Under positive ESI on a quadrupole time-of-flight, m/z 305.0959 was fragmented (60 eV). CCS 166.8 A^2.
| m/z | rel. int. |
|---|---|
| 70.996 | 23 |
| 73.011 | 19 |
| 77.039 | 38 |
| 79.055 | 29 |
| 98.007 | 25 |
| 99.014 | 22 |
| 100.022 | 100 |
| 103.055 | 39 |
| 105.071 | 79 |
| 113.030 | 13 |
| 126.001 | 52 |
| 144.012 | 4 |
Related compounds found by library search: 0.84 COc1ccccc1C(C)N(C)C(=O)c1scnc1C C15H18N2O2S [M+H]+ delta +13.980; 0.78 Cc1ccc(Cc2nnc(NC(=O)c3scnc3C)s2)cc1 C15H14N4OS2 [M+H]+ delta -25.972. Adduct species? [M+H]+. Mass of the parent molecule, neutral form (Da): 304.0882. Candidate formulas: C15H16N2O3S (+1.5 ppm), C12H23ClF2S2 (-3.8 ppm), C11H22ClFO4S (-8.3 ppm); 60 CHNOPSFCl formulas within 10 ppm. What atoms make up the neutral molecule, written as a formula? C15H16N2O3S. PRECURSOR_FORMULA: C15H17N2O3S+. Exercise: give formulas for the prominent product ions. 126.001 C5H4NOS+, 105.071 C8H9+, 103.055 C8H7+, 100.022 C4H6NS+, 99.014 C4H5NS+, 98.007 C4H4NS+, 79.055 C6H7+, 77.039 C6H5+. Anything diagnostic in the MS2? 77.039 = phenyl. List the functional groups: carboxylic acid, amide, benzene ring, thiazole. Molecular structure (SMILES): Cc1ncsc1C(=O)N(CCc1ccccc1)CC(=O)O.
